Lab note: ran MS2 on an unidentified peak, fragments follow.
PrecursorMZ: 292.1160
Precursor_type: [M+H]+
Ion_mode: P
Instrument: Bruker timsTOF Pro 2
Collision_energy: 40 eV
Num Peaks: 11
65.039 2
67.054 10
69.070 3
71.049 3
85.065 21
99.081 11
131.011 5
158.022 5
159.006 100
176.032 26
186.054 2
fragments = 176.032 C7H5F3NO+; 159.006 C7H2F3O+; 85.065 C5H9O+
formula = C13H16F3NO3
smiles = c1(C(=O)NC(C)(CCO)COC)cc(F)c(F)cc1F
name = 2,4,5-trifluoro-N-(4-hydroxy-1-methoxy-2-methylbutan-2-yl)benzamide
